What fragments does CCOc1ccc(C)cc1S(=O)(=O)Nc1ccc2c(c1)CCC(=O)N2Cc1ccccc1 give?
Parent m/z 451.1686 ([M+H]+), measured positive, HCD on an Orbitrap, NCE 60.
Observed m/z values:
> 30 %: 91.0540 [C7H7+], 161.0706 [C9H9N2O+]
5–30 %: 133.0757 [C8H9N2+], 252.1254
≤ 5 %: 65.0384, 146.0835 [C9H10N2+], 223.1226 [C15H15N2+], 224.1306, 251.1178 [C16H15N2O+]
